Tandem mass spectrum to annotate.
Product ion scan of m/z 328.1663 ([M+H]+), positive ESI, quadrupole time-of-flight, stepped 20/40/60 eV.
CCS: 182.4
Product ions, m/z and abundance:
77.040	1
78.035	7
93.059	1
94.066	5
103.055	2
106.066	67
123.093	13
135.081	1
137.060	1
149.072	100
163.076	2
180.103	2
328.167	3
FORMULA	C18H21N3O3
SMILES	COc1cccc2c1OCC(NC(=O)NCCc1ccccn1)C2
